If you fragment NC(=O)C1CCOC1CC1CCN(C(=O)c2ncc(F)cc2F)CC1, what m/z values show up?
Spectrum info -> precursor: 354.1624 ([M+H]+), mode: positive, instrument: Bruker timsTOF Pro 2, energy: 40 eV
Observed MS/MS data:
	peak 91.0547 / 8 C7H7+
	peak 93.0704 / 10 C7H9+
	peak 105.0705 / 5
	peak 107.0859 / 7 C8H11+
	peak 114.0156 / 37 C5H2F2N+
	peak 121.1019 / 4
	peak 132.0259 / 5
	peak 133.1015 / 6 C10H13+
	peak 142.0107 / 100 C6H2F2NO+
	peak 159.0368 / 10 C6H5F2N2O+
	peak 160.0211 / 4
	peak 161.0967 / 7
	peak 171.0372 / 25 C7H5F2N2O+
	peak 178.1233 / 8
	peak 194.1178 / 2 C11H16NO2+
	peak 205.0577 / 2 C11H7F2N2+
	peak 223.0682 / 13 C11H9F2N2O+
	peak 251.0986 / 6 C13H13F2N2O+
	peak 269.1103 / 15 C13H15F2N2O2+
	peak 337.1362 / 20 C17H19F2N2O3+
CCS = 171.8
